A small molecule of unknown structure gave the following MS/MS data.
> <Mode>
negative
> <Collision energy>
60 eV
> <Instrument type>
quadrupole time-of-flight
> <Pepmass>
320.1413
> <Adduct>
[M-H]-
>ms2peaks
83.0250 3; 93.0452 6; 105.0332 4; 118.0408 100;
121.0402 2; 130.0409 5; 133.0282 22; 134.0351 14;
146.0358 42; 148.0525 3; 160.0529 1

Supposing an [M-H]- ion, M works out to 320.1413 + 1.0073 = 321.1486 Da.
Taking C19H19N3O2 from the 34 candidates at 10 ppm (+2.6 ppm error, RDBE 12).
Fragment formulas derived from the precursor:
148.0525 C7H6N3O-, loss of C12H12O
146.0358 C7H4N3O-, loss of C12H14O
134.0351 C6H4N3O-, loss of C13H14O
133.0282 C8H5O2-, loss of C11H13N3
130.0409 C7H4N3-, loss of C12H14O2
118.0408 C6H4N3-, loss of C13H14O2
105.0332 C7H5O-, loss of C12H13N3O
93.0452 C5H5N2-, loss of C14H13NO2
83.0250 C3H3N2O-, loss of C16H15NO
Candidate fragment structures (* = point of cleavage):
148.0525 *N1CC(=O)Nc2cnccc21
146.0358 *N1CC(=O)Nc2cnccc21
93.0452 *Nc1cnccc1*
The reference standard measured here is rac-1-{2-[(1R,2R)-2-benzylcyclopropyl]acetyl}-1H,2H,3H,4H-pyrido[3,4-b]pyrazin-3-one, C19H19N3O2, O=C1CN(C(=O)CC2CC2Cc2ccccc2)c2ccncc2N1.
